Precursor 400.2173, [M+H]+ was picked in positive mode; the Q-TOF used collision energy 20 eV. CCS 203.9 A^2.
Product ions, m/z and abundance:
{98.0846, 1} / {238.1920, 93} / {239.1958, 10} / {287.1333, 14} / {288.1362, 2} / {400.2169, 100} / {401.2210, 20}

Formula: C21H29N5OS
Fragments: 287.1333 C15H19N4S+; 238.1920 C13H24N3O+
Groups: amide; tertiary amine; benzene ring; piperazine
Smiles: CC(C(=O)NC1CCCC1)N1CCN(Cc2nnc(-c3ccccc3)s2)CC1
